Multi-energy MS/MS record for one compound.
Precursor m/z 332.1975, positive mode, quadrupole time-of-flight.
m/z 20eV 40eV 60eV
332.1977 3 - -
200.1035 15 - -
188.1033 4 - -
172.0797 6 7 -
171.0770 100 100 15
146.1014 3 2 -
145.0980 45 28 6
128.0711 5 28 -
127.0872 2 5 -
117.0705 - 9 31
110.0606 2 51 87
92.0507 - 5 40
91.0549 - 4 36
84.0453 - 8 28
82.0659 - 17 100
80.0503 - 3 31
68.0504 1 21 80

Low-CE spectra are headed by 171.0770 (C7H11N2O3+); high-CE spectra are headed by 82.0659 (C5H8N+).
What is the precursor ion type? [M+H]+. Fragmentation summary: 200.1035 C8H14N3O3+, 171.0770 C7H11N2O3+, 145.0980 C6H13N2O2+, 128.0711 C6H10NO2+, 117.0705 C9H9+, 110.0606 C6H8NO+, 92.0507 C6H6N+, 91.0549 C7H7+. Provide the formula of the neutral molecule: C18H25N3O3. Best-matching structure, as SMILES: NC(=O)CC1CN(C(=O)NCCC2(c3ccccc3)CC2)CC1O.
